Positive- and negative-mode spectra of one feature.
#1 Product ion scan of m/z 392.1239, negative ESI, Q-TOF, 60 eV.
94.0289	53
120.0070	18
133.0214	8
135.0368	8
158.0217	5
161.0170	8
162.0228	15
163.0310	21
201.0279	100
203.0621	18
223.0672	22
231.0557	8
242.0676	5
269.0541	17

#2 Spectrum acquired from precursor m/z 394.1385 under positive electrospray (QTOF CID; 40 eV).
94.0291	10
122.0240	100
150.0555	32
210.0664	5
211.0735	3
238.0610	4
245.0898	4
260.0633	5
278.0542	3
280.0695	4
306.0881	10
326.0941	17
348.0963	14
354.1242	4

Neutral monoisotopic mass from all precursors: 393.1312 from 392.1239 as [M-H]-, 393.1312 from 394.1385 as [M+H]+.
Formula: C19H18F3N3O3
Fragments: from the [M-H]- precursor, 269.0541 C12H8F3N2O2-, 242.0676 C11H9F3N2O-, 203.0621 C11H8FN2O-, 201.0279 C8H4F3N2O-, 94.0289 C5H4NO-
Smiles: CCOc1ncccc1C(=O)Nc1ccc(NC(=O)C2CC2)cc1C(F)(F)F
